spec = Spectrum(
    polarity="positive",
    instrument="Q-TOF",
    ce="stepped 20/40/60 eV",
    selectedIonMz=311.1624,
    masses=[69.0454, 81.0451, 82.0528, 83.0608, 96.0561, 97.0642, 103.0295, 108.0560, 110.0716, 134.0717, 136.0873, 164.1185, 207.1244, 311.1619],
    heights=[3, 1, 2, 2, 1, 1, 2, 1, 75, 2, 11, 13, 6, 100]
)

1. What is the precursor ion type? [M+H]+
2. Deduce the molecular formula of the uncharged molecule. C16H18N6O
3. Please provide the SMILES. Cn1ccnc1N1CCC(NC(=O)c2ccc(C#N)cn2)CC1
